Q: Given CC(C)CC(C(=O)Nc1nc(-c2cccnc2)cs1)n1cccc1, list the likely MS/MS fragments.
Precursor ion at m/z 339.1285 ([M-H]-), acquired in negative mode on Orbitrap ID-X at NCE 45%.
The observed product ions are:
productMz <- c(57.9751, 66.0343, 71.9907, 175.0201, 176.0278, 204.1132, 272.0853, 339.1273)
ab <- c(4, 17, 32, 13, 100, 47, 3, 32)
ann <- c(NA, "C4H4N-", NA, NA, NA, NA, "C14H14N3OS-", "C18H19N4OS-")
